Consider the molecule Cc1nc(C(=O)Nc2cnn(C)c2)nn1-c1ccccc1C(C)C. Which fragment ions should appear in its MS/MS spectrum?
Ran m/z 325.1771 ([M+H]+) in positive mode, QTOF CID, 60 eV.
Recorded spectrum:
strong (>30%): 91.0543
medium (5-30%): 77.0388 115.0545 117.0563 118.0636 119.0620 124.0512 130.0663 131.0609 133.0827 143.0695 144.0755 158.0918 170.0721 228.1138
weak (<5%): 65.0389 129.0448 140.0497 172.0871
